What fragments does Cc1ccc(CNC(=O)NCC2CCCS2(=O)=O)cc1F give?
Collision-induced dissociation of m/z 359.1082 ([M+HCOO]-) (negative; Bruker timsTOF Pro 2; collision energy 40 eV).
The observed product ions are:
| m/z | rel. int. | ion |
|---|---|---|
| 148.044 | 999 | C5H10NO2S- |
| 181.079 | 980 | C9H10FN2O- |
| 90.985 | 386 | C2H3O2S- |
| 164.051 | 262 |  |
| 63.961 | 213 | O2S- |
| 181.072 | 187 |  |
| 82.065 | 158 | C5H8N- |
| 98.062 | 114 | C5H8NO- |
Ion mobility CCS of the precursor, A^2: 183.8
